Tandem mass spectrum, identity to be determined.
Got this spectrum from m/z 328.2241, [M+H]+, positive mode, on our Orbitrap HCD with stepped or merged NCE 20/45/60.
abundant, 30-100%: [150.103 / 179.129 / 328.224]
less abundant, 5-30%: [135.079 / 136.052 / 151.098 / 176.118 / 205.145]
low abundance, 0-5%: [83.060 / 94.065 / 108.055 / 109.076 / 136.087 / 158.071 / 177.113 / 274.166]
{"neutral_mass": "327.2171", "precursor_ion": "C17H26N7+", "fragments": "205.145 C11H17N4+; 179.129 C9H15N4+; 176.118 C10H14N3+; 158.071 C9H8N3+; 151.098 C7H11N4+; 150.103 C8H12N3+; 136.087 C7H10N3+; 135.079 C7H9N3+", "formula": "C17H25N7", "rdbe": "9", "groups": "piperazine, pyrimidine", "smiles": "CCc1cnc(N2CCN(c3nc(C)cc(NCC)n3)CC2)nc1"}
